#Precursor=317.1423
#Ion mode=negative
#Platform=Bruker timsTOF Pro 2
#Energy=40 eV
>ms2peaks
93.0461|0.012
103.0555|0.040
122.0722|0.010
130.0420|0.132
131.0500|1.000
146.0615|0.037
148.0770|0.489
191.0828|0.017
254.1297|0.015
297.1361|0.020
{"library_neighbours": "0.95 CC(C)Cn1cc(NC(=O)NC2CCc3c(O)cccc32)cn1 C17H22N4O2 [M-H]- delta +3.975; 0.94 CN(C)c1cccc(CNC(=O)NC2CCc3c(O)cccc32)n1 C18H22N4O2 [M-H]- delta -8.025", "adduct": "[M-H]-", "neutral_mass": "318.1492", "candidate_formulas": "C16H19FN4O2 (+1.2 ppm), C8H23FN6O4S (+3.2 ppm), C16H24F2O2S (+9.6 ppm); 38 CHNOPSFCl formulas within 10 ppm", "formula": "C16H19FN4O2", "precursor_ion": "C16H18FN4O2-", "fragments": "148.0770 C9H10NO-; 146.0615 C9H8NO-; 131.0500 C9H7O-; 103.0555 C8H7-", "rdbe": "9", "groups": "phenol, urea, benzene ring, pyrazole", "smiles": "O=C(NCc1cnn(CCF)c1)NC1CCc2c(O)cccc21"}
